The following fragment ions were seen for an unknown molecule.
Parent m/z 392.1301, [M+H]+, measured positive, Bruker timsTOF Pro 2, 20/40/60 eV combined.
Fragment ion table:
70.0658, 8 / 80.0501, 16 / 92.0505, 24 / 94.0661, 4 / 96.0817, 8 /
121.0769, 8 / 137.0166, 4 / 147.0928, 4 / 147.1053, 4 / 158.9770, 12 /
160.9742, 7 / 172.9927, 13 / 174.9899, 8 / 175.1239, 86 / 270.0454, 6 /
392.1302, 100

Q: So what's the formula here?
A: C20H23Cl2N3O
Q: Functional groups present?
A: amide, tertiary amine, benzene ring, pyridine, piperidine, aryl chloride
Q: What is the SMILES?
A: O=C(CCc1ccc(Cl)cc1Cl)NC1CCN(Cc2ccncc2)CC1
